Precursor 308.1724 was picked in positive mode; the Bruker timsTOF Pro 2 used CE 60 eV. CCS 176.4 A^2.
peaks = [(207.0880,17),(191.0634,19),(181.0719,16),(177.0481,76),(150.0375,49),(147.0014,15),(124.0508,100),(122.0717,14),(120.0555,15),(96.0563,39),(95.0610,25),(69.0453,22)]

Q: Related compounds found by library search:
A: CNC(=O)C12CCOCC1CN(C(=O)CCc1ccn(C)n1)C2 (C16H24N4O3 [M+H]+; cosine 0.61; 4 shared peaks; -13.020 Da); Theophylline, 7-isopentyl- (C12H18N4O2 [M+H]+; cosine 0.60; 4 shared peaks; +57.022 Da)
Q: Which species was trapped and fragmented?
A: [M+H]+
Q: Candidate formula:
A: C14H21N5O3
Q: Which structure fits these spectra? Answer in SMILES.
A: CC(C(=O)NC(C)(C)C)n1cnc2c1c(=O)n(C)c(=O)n2C
